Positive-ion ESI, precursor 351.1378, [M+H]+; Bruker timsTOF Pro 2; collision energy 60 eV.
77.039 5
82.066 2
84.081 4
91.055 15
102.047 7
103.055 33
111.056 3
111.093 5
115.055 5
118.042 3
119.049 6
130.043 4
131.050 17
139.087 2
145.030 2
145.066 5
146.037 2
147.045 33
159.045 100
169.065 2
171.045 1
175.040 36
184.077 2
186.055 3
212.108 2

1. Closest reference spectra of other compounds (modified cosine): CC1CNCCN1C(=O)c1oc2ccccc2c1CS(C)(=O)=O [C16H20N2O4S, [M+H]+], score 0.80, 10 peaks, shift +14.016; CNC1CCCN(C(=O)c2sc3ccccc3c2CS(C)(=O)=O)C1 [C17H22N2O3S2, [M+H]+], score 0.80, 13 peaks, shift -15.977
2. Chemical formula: C17H22N2O4S
3. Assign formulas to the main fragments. 159.045 C10H7O2+; 147.045 C9H7O2+; 103.055 C8H7+
4. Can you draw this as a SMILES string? CNC1CCCN(C(=O)c2oc3ccccc3c2CS(C)(=O)=O)C1
5. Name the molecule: 1-[3-(methanesulfonylmethyl)-1-benzofuran-2-carbonyl]-N-methylpiperidin-3-amine
